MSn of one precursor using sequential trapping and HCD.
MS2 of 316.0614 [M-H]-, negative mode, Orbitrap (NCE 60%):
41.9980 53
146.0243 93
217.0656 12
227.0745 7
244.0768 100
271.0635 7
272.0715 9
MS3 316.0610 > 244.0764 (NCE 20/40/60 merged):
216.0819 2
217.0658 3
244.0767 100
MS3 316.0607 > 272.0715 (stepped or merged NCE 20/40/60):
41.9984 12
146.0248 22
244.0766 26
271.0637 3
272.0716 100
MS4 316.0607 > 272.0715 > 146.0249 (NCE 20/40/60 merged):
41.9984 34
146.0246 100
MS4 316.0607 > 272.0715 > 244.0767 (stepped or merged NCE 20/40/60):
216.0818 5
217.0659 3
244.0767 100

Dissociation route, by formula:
C19H10NO4- -(C2O3)-> C17H10NO-
C19H10NO4- -(CO2)-> C18H10NO2- -(C10H6)-> C8H4NO2-
C19H10NO4- -(CO2)-> C18H10NO2- -(CO)-> C17H10NO-
formula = C19H11NO4
smiles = O=C(O)c1cc2ccccc2cc1N1C(=O)c2ccccc2C1=O
